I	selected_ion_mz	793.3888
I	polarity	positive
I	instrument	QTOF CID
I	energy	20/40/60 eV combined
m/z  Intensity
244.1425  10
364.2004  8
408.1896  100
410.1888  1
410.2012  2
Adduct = [2M+Na]+
Neutral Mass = 385.2002
Formula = C21H27N3O4
Fragments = 408.1896 C21H27N3NaO4+, 364.2004 C20H27N3NaO2+, 244.1425 C12H19N3NaO+
Groups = carboxylic acid; methoxy; tertiary amine; benzene ring; pyrrolidine
Smiles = COc1cccc(C(C(=O)O)N2CC3CCCC3(c3nc(C(C)C)no3)C2)c1
